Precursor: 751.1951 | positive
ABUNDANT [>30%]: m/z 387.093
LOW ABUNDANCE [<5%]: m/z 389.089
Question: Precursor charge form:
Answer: [2M+Na]+
Question: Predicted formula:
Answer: C18H15F3N2O3
Question: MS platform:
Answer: Bruker timsTOF Pro 2
Question: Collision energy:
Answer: 20 eV
Question: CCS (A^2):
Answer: 253.1
